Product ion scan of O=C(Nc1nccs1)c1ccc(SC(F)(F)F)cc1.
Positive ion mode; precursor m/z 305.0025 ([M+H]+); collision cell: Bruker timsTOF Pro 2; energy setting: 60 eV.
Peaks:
75.0230   18 [C6H3+]
95.0294   100
108.0033   88 [C6H4S+]
127.0018   58
135.9983   77
145.0265   38
156.9924   31
204.9958   16
